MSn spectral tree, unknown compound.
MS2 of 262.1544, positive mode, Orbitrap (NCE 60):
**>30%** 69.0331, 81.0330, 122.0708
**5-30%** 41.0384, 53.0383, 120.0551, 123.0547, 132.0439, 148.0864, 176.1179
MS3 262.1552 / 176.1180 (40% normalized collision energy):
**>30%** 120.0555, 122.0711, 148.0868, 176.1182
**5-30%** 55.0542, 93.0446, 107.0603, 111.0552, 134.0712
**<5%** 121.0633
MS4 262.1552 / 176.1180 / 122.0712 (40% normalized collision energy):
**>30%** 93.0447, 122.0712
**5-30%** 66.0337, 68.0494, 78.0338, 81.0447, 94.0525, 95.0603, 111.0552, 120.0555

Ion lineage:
C14H20N3O2+, minus C4H6O2 gives C10H14N3+, minus C4H6 gives C6H8N3+
{"adduct": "[M+H]+", "formula": "C14H19N3O2", "smiles": "O=C(Nc1cccnc1N1CCC(O)CC1)C1CC1"}
